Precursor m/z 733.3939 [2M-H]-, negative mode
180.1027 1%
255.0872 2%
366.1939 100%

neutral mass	367.2008
formula	C20H25N5O2
fragments	366.1939 C20H24N5O2-
groups	amide, lactam, benzene ring
smiles	C1(N2CC(C(=O)Nc3ccc(-c4nncn4C)cc3)CC2=O)CCCCC1
instrument	Bruker timsTOF Pro 2
collision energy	stepped 20/40/60 eV
ccs	282.2
